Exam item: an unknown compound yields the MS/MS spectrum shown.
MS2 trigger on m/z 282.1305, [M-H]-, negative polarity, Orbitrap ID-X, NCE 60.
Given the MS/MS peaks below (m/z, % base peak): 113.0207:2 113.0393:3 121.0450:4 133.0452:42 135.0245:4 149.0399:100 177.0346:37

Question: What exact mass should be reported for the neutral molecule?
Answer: 283.1384
Question: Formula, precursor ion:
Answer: C15H18F2NO2-
Question: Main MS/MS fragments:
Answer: 133.0452 C9H6F-; 121.0450 C8H6F-
Question: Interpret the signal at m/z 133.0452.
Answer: C9H6F-
Question: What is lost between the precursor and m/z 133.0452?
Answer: C6H12FNO2
Question: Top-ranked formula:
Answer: C15H19F2NO2
Question: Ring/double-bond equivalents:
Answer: 6
Question: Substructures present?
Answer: carboxylic acid, tertiary amine, benzene ring, pyrrolidine, aryl fluoride
Question: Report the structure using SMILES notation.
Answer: CC(C)(C)N1CC(C(=O)O)C(c2ccc(F)cc2F)C1
